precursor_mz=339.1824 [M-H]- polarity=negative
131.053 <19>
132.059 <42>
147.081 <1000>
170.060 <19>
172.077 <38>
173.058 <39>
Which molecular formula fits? C19H24N4O2. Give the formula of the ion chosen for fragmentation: C19H23N4O2-. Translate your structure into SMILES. Cn1c(CNC(=O)CC2CCOc3ccccc32)nnc1C1CCC1. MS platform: Bruker timsTOF Pro 2. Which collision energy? 40 eV. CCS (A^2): 192.1.
